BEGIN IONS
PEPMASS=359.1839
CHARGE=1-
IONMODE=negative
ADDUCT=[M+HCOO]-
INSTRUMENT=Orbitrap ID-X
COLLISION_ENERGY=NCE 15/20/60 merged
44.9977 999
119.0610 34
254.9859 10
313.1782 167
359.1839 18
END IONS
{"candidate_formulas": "C16H22N6O (+0.6 ppm), C16H30N2S2 (+2.1 ppm), C21H24F2 (+3.5 ppm), C14H27N4O2P (-4.7 ppm), C11H22F4N6 (+4.7 ppm); 11 CHNOPSFCl formulas within 5 ppm", "formula": "C16H22N6O", "fragments": "313.1782 C16H21N6O-, 119.0610 C7H7N2-", "neutral_losses": "CH2O2 (formic acid from the adduct) to 313.1782", "rdbe": "9", "groups": "amide, piperidine, pyrazole", "smiles": "O=C(C1CCc2cn[nH]c2C1)N1CCCC(Cn2ccnn2)C1"}
